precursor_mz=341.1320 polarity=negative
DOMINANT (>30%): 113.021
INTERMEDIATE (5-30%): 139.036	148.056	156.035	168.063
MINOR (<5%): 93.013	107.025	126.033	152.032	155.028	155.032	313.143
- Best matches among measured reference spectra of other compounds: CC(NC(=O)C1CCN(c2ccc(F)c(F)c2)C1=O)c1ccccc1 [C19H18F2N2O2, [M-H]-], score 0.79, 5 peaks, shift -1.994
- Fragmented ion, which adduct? [M+HCOO]-
- Neutral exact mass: 296.1336
- Which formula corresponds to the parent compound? C15H18F2N2O2
- Main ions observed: 168.063 C9H8F2N-, 152.032 C8H4F2N-, 148.056 C9H7FN-, 139.036 C8H5F2-, 113.021 C6H3F2-, 107.025 C5H3N2O-, 93.013 C6H2F-
- Which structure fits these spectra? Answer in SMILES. CC1CC1NC(=O)N1CCOC(c2ccc(F)c(F)c2)C1
- MS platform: Bruker timsTOF Pro 2
- Collision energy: 60 eV
- CCS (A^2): 178.5
